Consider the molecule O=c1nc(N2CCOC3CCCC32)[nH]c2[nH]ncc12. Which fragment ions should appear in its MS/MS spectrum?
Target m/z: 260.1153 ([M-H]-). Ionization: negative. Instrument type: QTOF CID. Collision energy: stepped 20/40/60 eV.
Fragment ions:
- 105.0468|8
- 107.0618|22
- 133.0148|3
- 151.0261|40
- 173.0820|2
- 176.0574|13
- 194.0671|3
- 216.0888|28
- 242.1054|12
- 260.1156|100
